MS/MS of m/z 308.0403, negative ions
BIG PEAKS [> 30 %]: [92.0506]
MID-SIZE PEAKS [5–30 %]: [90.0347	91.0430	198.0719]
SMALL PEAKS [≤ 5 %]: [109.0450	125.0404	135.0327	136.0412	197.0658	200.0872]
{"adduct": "[M-H]-", "neutral_mass": "309.0471", "candidate_formulas": "C14H12FNO4S (+1.5 ppm), C10H11N7OS2 (+3.0 ppm), C8H17ClFNO6S (+8.6 ppm); 61 CHNOPSFCl formulas within 10 ppm", "formula": "C14H12FNO4S", "fragments": "92.0506 C6H6N-, 91.0430 C6H5N-, 90.0347 C6H4N-", "groups": "carboxylic acid, aniline nitrogen, sulfonamide, benzene ring, aryl fluoride", "smiles": "c1cc(NS(=O)(=O)c2ccc(C)c(F)c2)ccc1C(=O)O", "instrument": "Bruker timsTOF Pro 2", "collision_energy": "60 eV", "ccs": "167.7"}
